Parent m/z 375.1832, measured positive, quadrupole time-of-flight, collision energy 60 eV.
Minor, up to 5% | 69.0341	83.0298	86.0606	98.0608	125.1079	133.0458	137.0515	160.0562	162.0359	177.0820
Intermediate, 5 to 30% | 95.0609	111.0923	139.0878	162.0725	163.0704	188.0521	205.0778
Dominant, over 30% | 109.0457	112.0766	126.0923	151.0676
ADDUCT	[M+H]+
PRECURSOR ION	C19H24FN4O3+
FRAGMENTS	151.0676 C8H8FN2+; 126.0923 C7H12NO+; 112.0766 C6H10NO+; 109.0457 C7H6F+; 95.0609 C5H7N2+
FORMULA	C19H23FN4O3
SMILES	Cc1cc(-c2noc(CCC(=O)N3CCN(C)C(=O)C3(C)C)n2)ccc1F
